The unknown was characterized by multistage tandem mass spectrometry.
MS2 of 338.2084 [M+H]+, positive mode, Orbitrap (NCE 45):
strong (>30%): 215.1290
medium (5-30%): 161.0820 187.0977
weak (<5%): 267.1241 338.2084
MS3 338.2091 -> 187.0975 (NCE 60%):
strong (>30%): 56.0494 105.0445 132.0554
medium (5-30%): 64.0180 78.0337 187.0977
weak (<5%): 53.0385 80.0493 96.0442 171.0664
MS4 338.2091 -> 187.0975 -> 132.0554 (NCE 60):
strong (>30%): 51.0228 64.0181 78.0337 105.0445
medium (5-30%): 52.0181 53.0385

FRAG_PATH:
C18H24N7+ -(C8H13N3)-> C10H11N4+ -(C3H5N)-> C7H6N3+
- Which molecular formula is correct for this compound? C18H23N7
- Molecular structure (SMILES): Cc1cnc(N(C)C2CCCN(c3ncnc4c3ccn4C)C2)nc1
